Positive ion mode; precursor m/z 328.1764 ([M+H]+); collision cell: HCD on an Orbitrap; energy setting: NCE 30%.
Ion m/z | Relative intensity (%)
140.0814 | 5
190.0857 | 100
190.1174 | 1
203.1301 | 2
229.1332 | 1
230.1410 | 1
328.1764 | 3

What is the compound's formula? C17H21N5O2. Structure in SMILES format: O=C(c1ccc(N2CCOCC2)cc1)N1CC(Cn2ccnn2)C1.
